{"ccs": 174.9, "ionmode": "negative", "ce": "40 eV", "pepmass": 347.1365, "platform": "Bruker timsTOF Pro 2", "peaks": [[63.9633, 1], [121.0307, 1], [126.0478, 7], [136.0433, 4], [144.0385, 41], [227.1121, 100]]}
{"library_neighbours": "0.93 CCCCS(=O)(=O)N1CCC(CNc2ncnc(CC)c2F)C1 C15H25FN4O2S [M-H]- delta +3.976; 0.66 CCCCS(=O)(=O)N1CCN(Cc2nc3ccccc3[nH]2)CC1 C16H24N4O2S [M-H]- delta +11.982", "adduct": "[M-H]-", "formula": "C14H22F2N4O2S", "fragments": "227.1121 C10H13F2N4-; 144.0385 C5H4F2N3-; 136.0433 C4H10NO2S-; 126.0478 C5H5FN3-", "rdbe": "5", "smiles": "CCCCS(=O)(=O)N1CCC(CNc2nccc(C(F)F)n2)C1", "name": "N-{[1-(butane-1-sulfonyl)pyrrolidin-3-yl]methyl}-4-(difluoromethyl)pyrimidin-2-amine"}
